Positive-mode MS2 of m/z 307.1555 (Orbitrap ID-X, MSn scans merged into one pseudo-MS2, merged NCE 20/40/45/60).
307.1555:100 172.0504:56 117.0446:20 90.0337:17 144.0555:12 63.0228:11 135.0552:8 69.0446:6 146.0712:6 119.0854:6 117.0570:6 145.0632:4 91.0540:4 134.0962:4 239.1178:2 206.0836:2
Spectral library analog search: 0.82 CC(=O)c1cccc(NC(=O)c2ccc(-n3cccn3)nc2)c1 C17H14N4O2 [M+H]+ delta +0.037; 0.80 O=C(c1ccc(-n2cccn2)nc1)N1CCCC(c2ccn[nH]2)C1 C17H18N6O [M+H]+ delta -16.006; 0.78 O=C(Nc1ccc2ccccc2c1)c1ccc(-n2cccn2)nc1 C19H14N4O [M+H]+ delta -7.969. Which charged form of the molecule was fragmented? [M+H]+. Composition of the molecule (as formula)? C18H18N4O. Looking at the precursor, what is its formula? C18H19N4O+. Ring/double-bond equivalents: 12. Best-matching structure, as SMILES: Cc1cc(C)c(NC(=O)c2ccc(-n3cccn3)nc2)c(C)c1. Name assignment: N-mesityl-6-(1H-pyrazol-1-yl)nicotinamide.
